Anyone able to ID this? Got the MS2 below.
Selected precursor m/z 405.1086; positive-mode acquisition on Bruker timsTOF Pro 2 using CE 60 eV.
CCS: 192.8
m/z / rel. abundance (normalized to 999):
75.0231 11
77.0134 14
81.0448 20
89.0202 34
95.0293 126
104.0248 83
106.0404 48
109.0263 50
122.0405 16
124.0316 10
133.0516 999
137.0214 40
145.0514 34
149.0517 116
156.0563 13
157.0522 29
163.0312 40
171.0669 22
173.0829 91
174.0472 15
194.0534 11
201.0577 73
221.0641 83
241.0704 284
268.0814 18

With [M+H]+ as the ion type, we get M = 405.1086 - 1.0073 = 404.1013.
Formula: C18H12F4N6O, +1.1 ppm, RDBE 14 (one of 206 candidates at 10 ppm).
Here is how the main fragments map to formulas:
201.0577 C10H6FN4+, loss of C8H7F3N2O
109.0263 C4H4F3+, loss of C14H9FN6O
106.0404 C5H4N3+, loss of C13H9F4N3O
104.0248 C5H2N3+, loss of C13H11F4N3O
95.0293 C6H4F+, loss of C12H9F3N6O
Assign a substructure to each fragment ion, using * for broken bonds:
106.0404 *c1ccnc(C#N)n1
104.0248 *c1ccnc(C#N)n1
95.0293 *c1cccc(F)c1
Verdict: N#Cc1nccc(N2CCC(c3nc(-c4cccc(F)c4)no3)(C(F)(F)F)C2)n1 (formula C18H12F4N6O).
